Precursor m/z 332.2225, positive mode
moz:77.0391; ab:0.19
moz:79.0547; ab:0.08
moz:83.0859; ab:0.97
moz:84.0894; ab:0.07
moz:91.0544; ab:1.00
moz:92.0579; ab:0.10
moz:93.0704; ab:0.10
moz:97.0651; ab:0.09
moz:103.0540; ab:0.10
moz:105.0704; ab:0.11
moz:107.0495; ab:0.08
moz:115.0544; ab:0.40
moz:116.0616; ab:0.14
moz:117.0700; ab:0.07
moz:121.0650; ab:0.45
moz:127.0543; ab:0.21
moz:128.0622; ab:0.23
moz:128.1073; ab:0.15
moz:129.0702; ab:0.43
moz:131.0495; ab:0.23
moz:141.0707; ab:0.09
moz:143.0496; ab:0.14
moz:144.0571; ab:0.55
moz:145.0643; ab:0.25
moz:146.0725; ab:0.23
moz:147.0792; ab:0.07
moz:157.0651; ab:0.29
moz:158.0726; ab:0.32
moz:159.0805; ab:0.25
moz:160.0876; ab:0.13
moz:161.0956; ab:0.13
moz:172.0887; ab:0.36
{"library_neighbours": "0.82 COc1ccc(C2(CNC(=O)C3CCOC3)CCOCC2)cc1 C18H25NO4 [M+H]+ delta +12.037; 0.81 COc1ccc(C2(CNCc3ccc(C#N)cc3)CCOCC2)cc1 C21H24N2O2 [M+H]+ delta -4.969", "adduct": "[M+H]+", "candidate_formulas": "C20H29NO3 (+1.4 ppm), C18H26FN5 (-6.0 ppm), C15H27F2N5O (-9.5 ppm); 14 CHNOPSFCl formulas within 10 ppm", "formula": "C20H29NO3", "groups": "amide; methoxy; benzene ring", "smiles": "COc1ccccc1C1(CNC(=O)C2CCCCC2)CCOCC1", "name": "N-{[4-(2-methoxyphenyl)oxan-4-yl]methyl}cyclohexanecarboxamide", "instrument": "Bruker timsTOF Pro 2", "collision_energy": "60 eV", "ccs": "178.3"}
